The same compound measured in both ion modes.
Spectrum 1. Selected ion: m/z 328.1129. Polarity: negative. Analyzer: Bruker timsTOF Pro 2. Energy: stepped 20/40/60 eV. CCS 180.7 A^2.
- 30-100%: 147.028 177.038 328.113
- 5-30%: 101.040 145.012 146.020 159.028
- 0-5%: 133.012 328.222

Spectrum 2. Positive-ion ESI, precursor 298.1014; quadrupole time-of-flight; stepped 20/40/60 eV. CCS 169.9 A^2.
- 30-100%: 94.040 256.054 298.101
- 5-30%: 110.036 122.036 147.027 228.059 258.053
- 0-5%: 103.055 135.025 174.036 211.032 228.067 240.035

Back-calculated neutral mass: 329.1202 from 328.1129 as [M-H]-; 329.1203 from 298.1014 as [M+H-CH3OH]+.
FORMULA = C17H19N3O2S
FRAGMENTS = from the [M-H]- precursor, 177.038 C10H9OS-; 159.028 C10H7S-; 147.028 C9H7S-; 146.020 C9H6S-; 145.012 C9H5S-
SMILES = COCc1c(C(=O)Nc2ccnn2C(C)C)sc2ccccc12
